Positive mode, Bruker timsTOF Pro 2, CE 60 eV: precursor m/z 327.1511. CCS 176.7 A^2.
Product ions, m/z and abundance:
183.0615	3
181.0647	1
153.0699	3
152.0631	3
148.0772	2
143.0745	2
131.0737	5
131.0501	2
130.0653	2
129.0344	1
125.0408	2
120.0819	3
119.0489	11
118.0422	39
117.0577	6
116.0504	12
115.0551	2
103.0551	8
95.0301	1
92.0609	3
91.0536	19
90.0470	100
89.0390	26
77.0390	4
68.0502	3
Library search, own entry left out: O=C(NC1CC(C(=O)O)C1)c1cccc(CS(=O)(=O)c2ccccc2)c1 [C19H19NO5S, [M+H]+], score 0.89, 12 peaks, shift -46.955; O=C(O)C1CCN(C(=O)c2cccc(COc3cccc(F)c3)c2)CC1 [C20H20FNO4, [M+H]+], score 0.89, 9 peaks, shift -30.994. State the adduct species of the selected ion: [M+H]+. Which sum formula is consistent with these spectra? C19H19FN2O2. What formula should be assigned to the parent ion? C19H20FN2O2+. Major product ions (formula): 117.0577 C8H7N+, 89.0390 C7H5+, 77.0390 C6H5+. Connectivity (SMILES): CC(CC#N)N(C)C(=O)c1cccc(COc2cccc(F)c2)c1. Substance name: N-(1-cyanopropan-2-yl)-3-[(3-fluorophenoxy)methyl]-N-methylbenzamide.
